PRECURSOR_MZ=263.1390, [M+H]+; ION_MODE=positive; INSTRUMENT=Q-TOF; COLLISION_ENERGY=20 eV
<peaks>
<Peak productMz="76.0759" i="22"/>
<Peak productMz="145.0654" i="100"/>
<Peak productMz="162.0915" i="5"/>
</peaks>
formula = C14H18N2O3
smiles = CC(CO)NC(=O)NC(C)c1cc2ccccc2o1
